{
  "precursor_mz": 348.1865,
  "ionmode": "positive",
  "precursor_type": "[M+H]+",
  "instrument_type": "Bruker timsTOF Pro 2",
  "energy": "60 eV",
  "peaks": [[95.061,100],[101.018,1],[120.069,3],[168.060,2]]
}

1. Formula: C17H25N5OS
2. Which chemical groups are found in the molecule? amide, tertiary amine, pyrazole, thiazole
3. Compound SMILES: CC(=O)N(c1nc(CN(Cc2cnn(C)c2)C(C)C)cs1)C1CC1
